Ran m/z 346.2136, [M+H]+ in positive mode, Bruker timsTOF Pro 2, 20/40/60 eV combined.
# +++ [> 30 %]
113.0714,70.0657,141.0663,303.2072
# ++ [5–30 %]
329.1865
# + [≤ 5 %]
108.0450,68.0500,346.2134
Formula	C19H27N3O3
Smiles	NC(=O)N1CCCC1C(=O)Nc1ccc(OCC2CCCCC2)cc1
